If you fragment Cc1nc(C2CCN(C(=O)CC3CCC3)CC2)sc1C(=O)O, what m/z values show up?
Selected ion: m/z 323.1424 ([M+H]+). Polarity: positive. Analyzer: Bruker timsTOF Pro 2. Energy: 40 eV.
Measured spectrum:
m/z 69.0701 (3);
m/z 82.0654 (14);
m/z 88.0222 (3);
m/z 94.0652 (4);
m/z 95.0729 (4);
m/z 96.0816 (4);
m/z 126.0374 (5);
m/z 140.0529 (12);
m/z 144.0117 (12);
m/z 166.0684 (5);
m/z 176.0949 (5);
m/z 182.0275 (3);
m/z 183.0958 (5);
m/z 184.0425 (4);
m/z 195.0349 (2);
m/z 198.0591 (2);
m/z 210.0584 (65);
m/z 225.0695 (21);
m/z 227.0852 (100)
CCS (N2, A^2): 177.3
